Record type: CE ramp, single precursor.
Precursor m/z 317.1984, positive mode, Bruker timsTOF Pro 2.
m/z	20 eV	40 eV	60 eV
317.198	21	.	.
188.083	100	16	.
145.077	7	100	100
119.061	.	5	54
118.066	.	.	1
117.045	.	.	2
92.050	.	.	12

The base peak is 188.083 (C10H10N3O+) when the collision energy is low and 145.077 (C9H9N2+) when it is high.
Identify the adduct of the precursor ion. [M+H]+
From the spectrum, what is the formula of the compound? C17H24N4O2
Can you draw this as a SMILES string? Cc1ccc2nc(CNC(=O)N3CC(C)OC(C)(C)C3)cn2c1
